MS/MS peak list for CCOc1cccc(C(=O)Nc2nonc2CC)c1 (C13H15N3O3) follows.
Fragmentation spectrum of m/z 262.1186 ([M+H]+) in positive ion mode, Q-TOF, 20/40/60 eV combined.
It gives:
DOMINANT: 149.0609 | INTERMEDIATE: 262.1190 121.0654 121.0292 93.0346 91.0552 77.0397 | MINOR: 217.0988
